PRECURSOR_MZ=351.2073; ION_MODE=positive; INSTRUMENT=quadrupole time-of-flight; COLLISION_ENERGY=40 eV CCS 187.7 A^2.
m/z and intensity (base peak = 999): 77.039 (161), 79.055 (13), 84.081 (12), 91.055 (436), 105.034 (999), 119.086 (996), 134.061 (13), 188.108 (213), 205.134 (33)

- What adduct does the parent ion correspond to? [M+H]+
- Candidate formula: C22H26N2O2
- Identify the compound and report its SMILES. CC(C)(C(=O)NC1CCN(C(=O)c2ccccc2)CC1)c1ccccc1
